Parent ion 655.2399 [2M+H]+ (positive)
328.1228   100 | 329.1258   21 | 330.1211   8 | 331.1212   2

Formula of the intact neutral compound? C16H17N5OS. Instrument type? Bruker timsTOF Pro 2. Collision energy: 20 eV. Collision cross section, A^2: 267.0.
